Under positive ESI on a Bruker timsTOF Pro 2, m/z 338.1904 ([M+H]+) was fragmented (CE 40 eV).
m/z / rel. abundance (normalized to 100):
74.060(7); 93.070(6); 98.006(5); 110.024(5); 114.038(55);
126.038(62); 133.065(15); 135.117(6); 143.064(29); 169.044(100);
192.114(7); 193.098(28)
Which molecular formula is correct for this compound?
C17H27N3O2S
Functional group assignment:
urea, thiazole
2D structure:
CC(CNC(=O)NC1CCOC2(CCCCC2)C1)c1nccs1
